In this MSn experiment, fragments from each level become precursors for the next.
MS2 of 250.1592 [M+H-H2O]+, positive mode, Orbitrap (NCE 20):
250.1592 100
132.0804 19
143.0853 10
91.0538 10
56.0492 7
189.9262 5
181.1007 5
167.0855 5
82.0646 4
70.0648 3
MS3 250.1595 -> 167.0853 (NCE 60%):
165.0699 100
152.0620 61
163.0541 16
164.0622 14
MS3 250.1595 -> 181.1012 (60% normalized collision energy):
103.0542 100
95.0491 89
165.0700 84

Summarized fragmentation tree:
C18H20N+ -(C5H9N)-> C13H11+
C18H20N+ -(C4H7N)-> C14H13+
Formula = C18H21NO
Smiles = OC(c1ccccc1)(c1ccccc1)C1CCNCC1
Name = Azacyclonol
